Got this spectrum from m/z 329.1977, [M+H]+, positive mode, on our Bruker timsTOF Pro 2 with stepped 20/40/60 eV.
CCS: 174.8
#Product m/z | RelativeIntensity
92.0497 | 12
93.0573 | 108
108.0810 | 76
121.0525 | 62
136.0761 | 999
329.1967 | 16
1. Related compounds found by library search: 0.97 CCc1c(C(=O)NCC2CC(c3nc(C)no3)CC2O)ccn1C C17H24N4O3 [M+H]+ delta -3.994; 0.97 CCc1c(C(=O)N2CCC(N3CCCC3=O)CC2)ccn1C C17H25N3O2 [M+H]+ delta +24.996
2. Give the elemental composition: C18H24N4O2
3. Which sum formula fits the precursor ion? C18H25N4O2+
4. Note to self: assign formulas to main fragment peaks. 136.0761 C8H10NO+; 108.0810 C7H10N+; 93.0573 C6H7N+
5. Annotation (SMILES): CCc1c(C(=O)N2CC3CCCC3(c3nc(C)no3)C2)ccn1C
